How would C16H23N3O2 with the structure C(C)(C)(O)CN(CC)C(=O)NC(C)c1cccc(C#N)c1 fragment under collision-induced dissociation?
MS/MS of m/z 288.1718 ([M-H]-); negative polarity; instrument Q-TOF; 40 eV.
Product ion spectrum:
strong (>30%): 102.036 [C7H4N-]
medium (5-30%): 156.035 [C9H4N2O-] 171.056 [C10H7N2O-]
weak (<5%): 116.109 [C6H14NO-]
Collision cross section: 173.0
